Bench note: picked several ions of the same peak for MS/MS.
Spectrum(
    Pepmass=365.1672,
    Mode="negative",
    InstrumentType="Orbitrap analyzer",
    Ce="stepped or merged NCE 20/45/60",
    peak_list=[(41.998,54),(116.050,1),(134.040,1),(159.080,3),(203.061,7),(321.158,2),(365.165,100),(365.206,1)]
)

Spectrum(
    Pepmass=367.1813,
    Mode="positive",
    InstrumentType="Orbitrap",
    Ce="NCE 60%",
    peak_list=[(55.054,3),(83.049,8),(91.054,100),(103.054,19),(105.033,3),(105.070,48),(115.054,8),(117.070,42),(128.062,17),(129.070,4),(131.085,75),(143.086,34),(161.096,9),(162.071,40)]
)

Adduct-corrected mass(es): 366.1745 from 365.1672 as [M-H]-, 366.1740 from 367.1813 as [M+H]+.
{"formula": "C22H23FN2O2", "fragments": "from the [M-H]- precursor, 41.998 CNO-", "smiles": "O=C(NCCc1c[nH]c2ccc(F)cc12)C1(c2ccccc2)CCOCC1"}
